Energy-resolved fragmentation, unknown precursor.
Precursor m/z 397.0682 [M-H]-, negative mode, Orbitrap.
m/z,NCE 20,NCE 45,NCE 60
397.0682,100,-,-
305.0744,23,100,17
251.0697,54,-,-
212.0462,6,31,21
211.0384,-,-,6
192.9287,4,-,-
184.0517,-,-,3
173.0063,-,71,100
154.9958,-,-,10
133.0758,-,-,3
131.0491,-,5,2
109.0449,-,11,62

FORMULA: C17H19FN2O4S2
SMILES: Cc1ccc(N2CCCS2(=O)=O)cc1NS(=O)(=O)c1ccc(F)cc1C
